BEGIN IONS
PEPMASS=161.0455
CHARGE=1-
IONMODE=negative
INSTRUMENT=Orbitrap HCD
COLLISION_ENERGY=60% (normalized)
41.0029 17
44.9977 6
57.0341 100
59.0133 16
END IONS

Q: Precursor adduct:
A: [M-H]-
Q: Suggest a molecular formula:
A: C6H10O5
Q: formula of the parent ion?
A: C6H9O5-
